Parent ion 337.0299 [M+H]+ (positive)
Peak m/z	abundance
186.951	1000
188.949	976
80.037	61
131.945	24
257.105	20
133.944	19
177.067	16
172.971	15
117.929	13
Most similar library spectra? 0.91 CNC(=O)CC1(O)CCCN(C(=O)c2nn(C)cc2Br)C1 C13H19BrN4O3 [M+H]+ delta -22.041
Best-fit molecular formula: C13H13BrN4O2
Identify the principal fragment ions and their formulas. 186.951 C5H4BrN2O+; 80.037 C4H4N2+
Output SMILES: CC1CN(C(=O)c2c(Br)cnn2C)c2cccnc2O1
MS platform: Bruker timsTOF Pro 2
Energy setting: 40 eV
Collision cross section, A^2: 162.7
